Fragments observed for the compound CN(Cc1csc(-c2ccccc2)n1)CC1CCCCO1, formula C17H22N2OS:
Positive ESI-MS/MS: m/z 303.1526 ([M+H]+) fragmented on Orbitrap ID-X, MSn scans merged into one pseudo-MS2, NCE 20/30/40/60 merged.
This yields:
mz = np.array([44.979,51.023,62.018,70.995,77.039,104.049,128.107,174.037,303.152])
intensity = np.array([56,3,6,100,3,19,6,99,68])
